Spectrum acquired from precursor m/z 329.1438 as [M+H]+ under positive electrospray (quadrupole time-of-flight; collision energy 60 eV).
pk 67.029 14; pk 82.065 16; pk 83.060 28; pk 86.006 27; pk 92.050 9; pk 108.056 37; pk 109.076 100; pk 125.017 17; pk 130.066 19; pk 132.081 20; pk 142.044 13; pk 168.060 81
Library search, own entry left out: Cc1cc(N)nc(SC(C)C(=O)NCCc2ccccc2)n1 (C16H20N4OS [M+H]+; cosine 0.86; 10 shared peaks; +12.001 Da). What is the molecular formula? C17H20N4OS. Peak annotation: 168.060 C7H10N3S+, 132.081 C9H10N+, 130.066 C9H8N+, 108.056 C5H6N3+, 86.006 C3H4NS+. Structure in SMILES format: c1cccc2c1CCN(C(=O)C(C)Sc1nc(C)cc(N)n1)C2.
